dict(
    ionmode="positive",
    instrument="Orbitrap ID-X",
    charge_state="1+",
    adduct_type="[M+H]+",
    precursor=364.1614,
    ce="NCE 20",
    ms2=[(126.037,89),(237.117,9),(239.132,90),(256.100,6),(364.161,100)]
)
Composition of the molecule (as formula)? C17H25N5S2
Annotate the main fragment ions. 239.132 C11H19N4S+, 237.117 C11H17N4S+, 126.037 C6H8NS+
functional_groups: tertiary amine; thioether; piperazine; thiazole; pyrimidine
Can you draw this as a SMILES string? CSc1nc(C)c(C)c(N2CCN(Cc3sc(C)nc3C)CC2)n1
